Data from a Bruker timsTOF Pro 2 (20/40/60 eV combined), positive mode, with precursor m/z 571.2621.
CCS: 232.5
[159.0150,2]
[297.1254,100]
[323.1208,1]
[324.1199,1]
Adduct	[2M+Na]+
Formula	C12H22N2O3S
